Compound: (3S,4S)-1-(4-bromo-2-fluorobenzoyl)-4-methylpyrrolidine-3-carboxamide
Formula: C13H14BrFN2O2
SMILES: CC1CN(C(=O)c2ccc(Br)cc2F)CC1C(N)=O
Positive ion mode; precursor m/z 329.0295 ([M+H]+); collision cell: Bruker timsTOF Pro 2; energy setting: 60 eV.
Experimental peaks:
major, 30-100%: [172.9402 [C6H3BrF+], 200.9351 [C7H3BrFO+]]
moderate, 5-30%: [94.0220 [C6H3F+], 152.9334 [C6H2Br+], 200.9467]
minor, 0-5%: [122.0168 [C7H3FO+]]
